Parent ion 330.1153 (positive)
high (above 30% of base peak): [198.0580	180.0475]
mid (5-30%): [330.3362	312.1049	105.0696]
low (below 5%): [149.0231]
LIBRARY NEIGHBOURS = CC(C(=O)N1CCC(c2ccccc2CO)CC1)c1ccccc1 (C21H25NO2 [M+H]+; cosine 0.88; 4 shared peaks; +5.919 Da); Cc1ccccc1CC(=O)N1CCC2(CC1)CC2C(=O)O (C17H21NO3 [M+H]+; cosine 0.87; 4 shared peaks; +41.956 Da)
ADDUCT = [M+H]+
FORMULA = C18H19NO3S
FRAGMENTS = 312.1049 C18H18NO2S+; 198.0580 C9H12NO2S+; 180.0475 C9H10NOS+; 105.0696 C8H9+
NEUTRAL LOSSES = H2O (water) to 312.1049
GROUPS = carboxylic acid; amide; benzene ring; thiophene
SMILES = O=C(CCc1ccccc1)Nc1sc2c(c1C(=O)O)CCCC2
INSTRUMENT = Orbitrap ID-X
COLLISION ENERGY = NCE 30
